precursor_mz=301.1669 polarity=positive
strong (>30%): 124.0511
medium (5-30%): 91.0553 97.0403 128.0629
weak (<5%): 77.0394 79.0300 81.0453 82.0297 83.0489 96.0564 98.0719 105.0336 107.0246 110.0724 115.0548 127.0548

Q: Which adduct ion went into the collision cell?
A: [M+H]+
Q: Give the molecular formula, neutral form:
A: C16H20N4O2
Q: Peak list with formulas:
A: 128.0629 C10H8+; 124.0511 C5H6N3O+; 107.0246 C5H3N2O+; 98.0719 C4H8N3+; 91.0553 C7H7+
Q: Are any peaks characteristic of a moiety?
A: 91.0553 = benzyl/tropylium
Q: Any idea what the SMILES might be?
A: Cn1ncc(C(=O)NCC2CCOC2c2ccccc2)c1N
Q: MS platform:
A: Bruker timsTOF Pro 2
Q: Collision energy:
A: 60 eV
Q: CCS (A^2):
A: 173.1
